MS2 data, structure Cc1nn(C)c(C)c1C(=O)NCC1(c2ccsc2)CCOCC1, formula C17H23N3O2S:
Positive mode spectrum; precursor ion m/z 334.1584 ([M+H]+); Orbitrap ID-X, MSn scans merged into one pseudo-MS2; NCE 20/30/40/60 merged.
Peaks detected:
Big peaks (above 30% of base peak):
137.071 [C7H9N2O+]
Mid-size peaks (5-30%):
56.049	65.038 [C5H5+]	66.046 [C5H6+]	79.054 [C6H7+]	111.091 [C6H11N2+]	334.158 [C17H24N3O2S+]
Small peaks (below 5%):
42.034 [C2H4N+]	43.029	53.038 [C4H5+]	67.018	68.049
